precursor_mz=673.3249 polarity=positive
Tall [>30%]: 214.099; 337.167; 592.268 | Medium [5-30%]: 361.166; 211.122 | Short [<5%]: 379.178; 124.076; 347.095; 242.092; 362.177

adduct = [2M+H]+
formula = C19H20N4O2
precursor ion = C38H41N8O4+
fragments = 337.167 C19H21N4O2+; 214.099 C12H12N3O+; 124.076 C7H10NO+
smiles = Cn1cccc1C1COCCN1C(=O)c1ccn(-c2ccccc2)n1
instrument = Bruker timsTOF Pro 2
collision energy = 20 eV
ccs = 256.5
